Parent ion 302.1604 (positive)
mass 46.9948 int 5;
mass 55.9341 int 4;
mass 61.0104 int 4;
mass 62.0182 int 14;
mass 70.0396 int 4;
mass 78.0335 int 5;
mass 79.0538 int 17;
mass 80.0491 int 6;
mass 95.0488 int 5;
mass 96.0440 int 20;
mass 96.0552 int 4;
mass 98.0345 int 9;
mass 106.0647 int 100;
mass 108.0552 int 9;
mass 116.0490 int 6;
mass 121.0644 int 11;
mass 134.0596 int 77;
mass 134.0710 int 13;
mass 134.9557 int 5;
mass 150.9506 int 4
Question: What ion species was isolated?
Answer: [M+H]+
Question: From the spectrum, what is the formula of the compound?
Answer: C15H19N5O2
Question: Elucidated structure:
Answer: c1cc(C(=O)NCC2CCC(c3ncn[nH]3)O2)c(CC)cn1
Question: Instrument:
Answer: Orbitrap ID-X
Question: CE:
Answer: NCE 60
